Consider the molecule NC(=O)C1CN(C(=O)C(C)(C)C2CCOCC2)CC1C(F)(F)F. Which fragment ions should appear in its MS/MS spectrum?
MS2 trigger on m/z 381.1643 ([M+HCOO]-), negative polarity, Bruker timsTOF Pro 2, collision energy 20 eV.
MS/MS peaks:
315.1529,1.00; 295.1470,0.48; 335.1592,0.35; 275.1412,0.34; 170.1190,0.20; 122.0243,0.04; 112.0216,0.03
Ion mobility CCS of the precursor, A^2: 177.6
